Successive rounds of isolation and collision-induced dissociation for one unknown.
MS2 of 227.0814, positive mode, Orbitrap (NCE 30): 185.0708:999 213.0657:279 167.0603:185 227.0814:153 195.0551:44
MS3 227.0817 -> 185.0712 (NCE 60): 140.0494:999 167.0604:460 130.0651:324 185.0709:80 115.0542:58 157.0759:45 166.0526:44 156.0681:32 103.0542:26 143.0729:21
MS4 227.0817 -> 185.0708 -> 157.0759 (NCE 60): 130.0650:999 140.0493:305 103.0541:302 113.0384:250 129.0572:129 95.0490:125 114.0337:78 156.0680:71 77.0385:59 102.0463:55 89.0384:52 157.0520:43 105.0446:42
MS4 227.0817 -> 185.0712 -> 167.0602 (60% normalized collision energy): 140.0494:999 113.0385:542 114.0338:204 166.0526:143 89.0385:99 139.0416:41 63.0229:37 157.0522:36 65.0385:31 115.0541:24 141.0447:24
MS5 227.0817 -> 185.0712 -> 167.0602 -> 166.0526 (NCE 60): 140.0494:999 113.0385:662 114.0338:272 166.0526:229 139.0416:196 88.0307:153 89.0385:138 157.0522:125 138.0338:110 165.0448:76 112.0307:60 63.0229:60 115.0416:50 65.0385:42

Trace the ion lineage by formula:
C13H11N2O2+ -(C2H2O)-> C11H9N2O+ -(CO)-> C10H9N2+
C13H11N2O2+ -(C2H2O)-> C11H9N2O+ -(H2O)-> C11H7N2+ -(H)-> C11H6N2+
1. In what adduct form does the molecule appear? [M+H]+
2. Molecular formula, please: C13H10N2O2
3. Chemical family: Harmala alkaloids
4. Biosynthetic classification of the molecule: Alkaloids / Tryptophan alkaloids
5. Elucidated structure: COC(=O)c1nccc2c1[nH]c1ccccc12
6. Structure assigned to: Methyl 9H-pyrido(3,4-b)indole-1-carboxylate
7. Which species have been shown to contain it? Picrasma quassioides, Eurycoma longifolia, Ailanthus altissima and 2 more
